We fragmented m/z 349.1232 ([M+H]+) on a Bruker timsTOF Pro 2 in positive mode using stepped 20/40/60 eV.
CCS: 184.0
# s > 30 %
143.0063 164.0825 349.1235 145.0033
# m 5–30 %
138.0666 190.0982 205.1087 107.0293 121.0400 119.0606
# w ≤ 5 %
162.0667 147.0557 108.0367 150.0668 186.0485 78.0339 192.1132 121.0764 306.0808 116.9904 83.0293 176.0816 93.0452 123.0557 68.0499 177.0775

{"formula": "C17H18ClFN4O", "smiles": "NC(=O)c1ccnc(N2CCN(Cc3ccc(F)cc3Cl)CC2)c1"}
